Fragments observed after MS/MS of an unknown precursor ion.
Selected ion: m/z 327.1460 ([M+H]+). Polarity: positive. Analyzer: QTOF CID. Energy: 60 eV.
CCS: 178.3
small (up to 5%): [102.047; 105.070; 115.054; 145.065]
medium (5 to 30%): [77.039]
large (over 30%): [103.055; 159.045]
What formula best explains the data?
C17H18N4O3
What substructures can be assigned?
amide; alcohol; benzene ring; pyrrolidine; furan
Give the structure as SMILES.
Cc1ccc2oc(C(=O)N3CCC(O)(Cn4ccnn4)C3)cc2c1
